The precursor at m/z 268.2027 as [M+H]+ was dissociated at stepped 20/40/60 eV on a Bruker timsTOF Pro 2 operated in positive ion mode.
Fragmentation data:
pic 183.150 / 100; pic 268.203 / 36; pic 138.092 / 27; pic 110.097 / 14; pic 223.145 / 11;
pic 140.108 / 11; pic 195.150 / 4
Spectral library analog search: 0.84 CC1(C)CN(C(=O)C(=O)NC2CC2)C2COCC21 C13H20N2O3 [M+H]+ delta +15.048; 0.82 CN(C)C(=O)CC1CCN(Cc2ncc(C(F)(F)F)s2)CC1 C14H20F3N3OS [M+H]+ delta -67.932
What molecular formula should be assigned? C14H25N3O2
Interpret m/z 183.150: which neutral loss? C4H7NO
Annotated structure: C=CCNC(=O)C(C)N1CCC(C(=O)NCC)CC1
